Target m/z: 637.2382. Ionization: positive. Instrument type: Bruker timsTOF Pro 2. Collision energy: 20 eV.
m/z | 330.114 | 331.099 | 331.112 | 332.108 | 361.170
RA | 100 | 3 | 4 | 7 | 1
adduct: [2M+Na]+
formula: C16H21NO3S
